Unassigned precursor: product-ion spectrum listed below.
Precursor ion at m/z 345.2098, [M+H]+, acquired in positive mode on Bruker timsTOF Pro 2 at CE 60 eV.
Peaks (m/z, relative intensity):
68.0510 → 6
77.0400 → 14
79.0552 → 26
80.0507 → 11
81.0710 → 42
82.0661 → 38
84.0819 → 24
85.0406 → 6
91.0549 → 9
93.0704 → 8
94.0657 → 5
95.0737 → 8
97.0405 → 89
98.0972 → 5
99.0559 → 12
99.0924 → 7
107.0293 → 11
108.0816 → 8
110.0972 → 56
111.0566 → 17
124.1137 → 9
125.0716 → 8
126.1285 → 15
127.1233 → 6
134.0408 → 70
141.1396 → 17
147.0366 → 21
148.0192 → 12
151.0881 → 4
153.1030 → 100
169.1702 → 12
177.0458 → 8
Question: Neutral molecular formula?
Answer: C19H25FN4O
Question: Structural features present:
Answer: tertiary amine, nitrile, urea, benzene ring, pyrrolidine, aryl fluoride
Question: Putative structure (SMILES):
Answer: CC(C)N1C2CCC1CN(C(=O)NCc1cc(C#N)ccc1F)CC2
